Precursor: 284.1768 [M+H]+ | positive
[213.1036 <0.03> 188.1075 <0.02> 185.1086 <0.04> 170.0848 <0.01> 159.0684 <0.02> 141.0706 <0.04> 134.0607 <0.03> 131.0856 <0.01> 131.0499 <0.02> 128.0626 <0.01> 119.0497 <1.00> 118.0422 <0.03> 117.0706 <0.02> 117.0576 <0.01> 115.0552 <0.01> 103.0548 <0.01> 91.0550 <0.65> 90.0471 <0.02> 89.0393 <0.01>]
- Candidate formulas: C15H26NO2P (-2.1 ppm), C17H21N3O (+3.7 ppm), C11H23F2N3O3 (-4.3 ppm), C9H25N5O3S (+6.0 ppm), C13H27ClFNO2 (-6.8 ppm); 14 CHNOPSFCl formulas within 10 ppm
- what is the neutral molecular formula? C17H21N3O
- Exercise: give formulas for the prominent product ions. 185.1086 C12H13N2+, 119.0497 C8H7O+, 91.0550 C7H7+
- Anyone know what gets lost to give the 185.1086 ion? C5H9NO
- Any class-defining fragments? 91.0550 = benzyl/tropylium
- Proposed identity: N-(cyclopropylmethyl)-3-[(3,5-dimethyl-1H-pyrazol-1-yl)methyl]benzamide
- SMILES: Cc1cc(C)n(Cc2cccc(C(=O)NCC3CC3)c2)n1
- Instrument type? Bruker timsTOF Pro 2
- CE: 40 eV
